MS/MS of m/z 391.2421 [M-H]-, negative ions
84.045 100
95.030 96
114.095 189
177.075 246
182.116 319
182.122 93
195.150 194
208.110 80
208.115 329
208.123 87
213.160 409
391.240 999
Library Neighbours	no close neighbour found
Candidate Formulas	C21H38ClFO3 (+0.1 ppm), C30H32 (-2.6 ppm), C24H37ClO2 (+3.0 ppm), C22H33FN2O3 (+4.7 ppm), C25H32N2O2 (+7.6 ppm); 39 CHNOPSFCl formulas within 10 ppm
Formula	C22H33FN2O3
Rdbe	7
Smiles	CC(C)CCC(=O)NCC1(O)CCN(C(=O)CC(C)(C)c2ccc(F)cc2)C1
Instrument	Bruker timsTOF Pro 2
Collision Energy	20/40/60 eV combined
Ccs	195.9
